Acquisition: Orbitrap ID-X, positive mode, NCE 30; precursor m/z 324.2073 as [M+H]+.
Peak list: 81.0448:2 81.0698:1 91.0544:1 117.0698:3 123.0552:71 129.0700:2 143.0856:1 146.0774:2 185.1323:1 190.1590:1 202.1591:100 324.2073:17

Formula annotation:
C20H25N3O
Annotated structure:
O=C(CCc1ncc[nH]1)N1C2CCC1CC(Cc1ccccc1)C2
